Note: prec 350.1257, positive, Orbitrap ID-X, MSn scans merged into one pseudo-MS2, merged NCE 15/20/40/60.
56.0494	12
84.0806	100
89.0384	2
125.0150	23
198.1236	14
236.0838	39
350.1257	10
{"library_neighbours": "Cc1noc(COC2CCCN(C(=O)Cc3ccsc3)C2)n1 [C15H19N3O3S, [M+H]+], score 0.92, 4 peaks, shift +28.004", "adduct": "[M+H]+", "formula": "C17H20ClN3O3", "groups": "amide, methoxy, benzene ring, piperidine, aryl chloride", "smiles": "COCc1noc(C2CCCCN2C(=O)Cc2ccccc2Cl)n1"}
